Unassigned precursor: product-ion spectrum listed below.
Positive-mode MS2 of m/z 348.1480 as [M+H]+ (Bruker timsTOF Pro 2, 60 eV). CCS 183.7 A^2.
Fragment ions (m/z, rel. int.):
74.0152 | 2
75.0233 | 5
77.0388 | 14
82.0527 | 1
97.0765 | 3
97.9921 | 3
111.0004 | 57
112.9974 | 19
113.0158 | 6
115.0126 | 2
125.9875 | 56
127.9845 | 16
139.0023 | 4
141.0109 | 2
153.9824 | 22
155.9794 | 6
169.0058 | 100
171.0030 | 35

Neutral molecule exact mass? 347.1401. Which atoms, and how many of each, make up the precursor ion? C18H23ClN3O2+. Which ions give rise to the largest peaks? 169.0058 C8H6ClO2+, 111.0004 C6H4Cl+, 77.0388 C6H5+. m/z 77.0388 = C6H5+. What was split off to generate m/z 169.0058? C10H17N3. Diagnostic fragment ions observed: 77.0388 = phenyl. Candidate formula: C18H22ClN3O2. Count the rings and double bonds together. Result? 9. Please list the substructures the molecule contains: amide; methoxy; benzene ring; piperidine; imidazole; aryl chloride. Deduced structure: CCc1nccn1C1CCCN(C(=O)c2cc(Cl)ccc2OC)C1.
